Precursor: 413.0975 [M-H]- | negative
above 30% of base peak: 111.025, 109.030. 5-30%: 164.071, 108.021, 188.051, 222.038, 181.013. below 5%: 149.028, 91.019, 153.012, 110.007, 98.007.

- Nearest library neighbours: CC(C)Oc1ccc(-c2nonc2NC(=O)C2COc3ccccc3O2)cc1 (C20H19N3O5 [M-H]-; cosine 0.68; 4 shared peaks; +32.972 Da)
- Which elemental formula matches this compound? C21H19FN2O4S
- Key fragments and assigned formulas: 164.071 C9H10NO2-; 111.025 C6H4FO-; 109.030 C6H5O2-; 108.021 C6H4O2-; 91.019 C6H3O-
- SMILES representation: c1ccc2c(c1)OCC(CNC(=O)Cc1csc(COc3ccc(F)cc3)n1)O2
- Instrument: Bruker timsTOF Pro 2
- Energy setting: 40 eV
- CCS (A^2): 206.6
